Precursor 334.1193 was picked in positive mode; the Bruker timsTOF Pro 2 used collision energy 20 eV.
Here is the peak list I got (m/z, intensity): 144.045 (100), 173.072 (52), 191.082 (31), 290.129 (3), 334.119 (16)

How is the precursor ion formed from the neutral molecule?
[M+H]+
Neutral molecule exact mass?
333.1113
Assign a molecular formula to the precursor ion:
C19H16N3O3+
What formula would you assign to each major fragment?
191.082 C10H11N2O2+, 173.072 C10H9N2O+, 144.045 C9H6NO+
Can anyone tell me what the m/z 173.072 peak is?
C10H9N2O+
Formula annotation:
C19H15N3O3
Report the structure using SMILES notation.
Cc1cccc2nc(COC(=O)c3cc4ccccc4[nH]3)cc(=O)n12
